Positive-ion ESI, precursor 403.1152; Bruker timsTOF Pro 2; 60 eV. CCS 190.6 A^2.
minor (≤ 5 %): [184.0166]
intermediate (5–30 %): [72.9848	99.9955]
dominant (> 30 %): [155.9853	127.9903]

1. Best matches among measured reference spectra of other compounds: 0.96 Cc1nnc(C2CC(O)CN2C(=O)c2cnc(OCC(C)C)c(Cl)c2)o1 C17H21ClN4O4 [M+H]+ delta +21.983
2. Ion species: [M+H]+
3. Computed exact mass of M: 402.1070
4. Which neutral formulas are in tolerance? C17H18ClF3N4O2 (+2.2 ppm), C16H18N8OS2 (+8.5 ppm), C10H23F4N4O4PS (-8.6 ppm), C21H19FO7 (-8.8 ppm); 199 CHNOPSFCl formulas within 10 ppm
5. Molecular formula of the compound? C17H18ClF3N4O2
6. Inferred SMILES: CCOc1ncc(C(=O)N2CCCC(n3ccc(C(F)(F)F)n3)C2)cc1Cl
